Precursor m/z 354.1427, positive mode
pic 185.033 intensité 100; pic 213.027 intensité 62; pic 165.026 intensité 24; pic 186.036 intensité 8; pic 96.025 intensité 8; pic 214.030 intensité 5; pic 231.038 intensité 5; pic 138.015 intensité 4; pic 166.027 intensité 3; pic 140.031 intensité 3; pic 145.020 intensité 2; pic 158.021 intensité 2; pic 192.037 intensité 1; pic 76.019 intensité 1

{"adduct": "[M+H]+", "candidate_formulas": "C17H18F3N3O2 (+0.9 ppm), C14H19F4N3O3 (-2.4 ppm), C9H22F3N5O4S (+2.7 ppm), C20H15N7 (-9.8 ppm); 66 CHNOPSFCl formulas within 10 ppm", "formula": "C17H18F3N3O2", "fragments": "213.027 C9H4F3N2O+; 185.033 C8H4F3N2+; 165.026 C8H3F2N2+", "smiles": "CC1(C)CN(C(=O)c2cccn3cc(C(F)(F)F)nc23)C2COCC21", "instrument": "Bruker timsTOF Pro 2", "collision_energy": "60 eV", "ccs": "178.1"}
